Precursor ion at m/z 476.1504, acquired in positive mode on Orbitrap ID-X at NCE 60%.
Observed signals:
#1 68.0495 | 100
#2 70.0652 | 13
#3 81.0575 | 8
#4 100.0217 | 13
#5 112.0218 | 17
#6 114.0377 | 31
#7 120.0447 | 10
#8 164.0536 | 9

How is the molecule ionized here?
[M+H]+
What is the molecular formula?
C22H25N3O7S
Proposed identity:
Ertapenem
Structure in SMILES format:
CC(O)C1C(=O)N2C(C(=O)O)=C(SC3CNC(C(=O)Nc4cccc(C(=O)O)c4)C3)C(C)C12
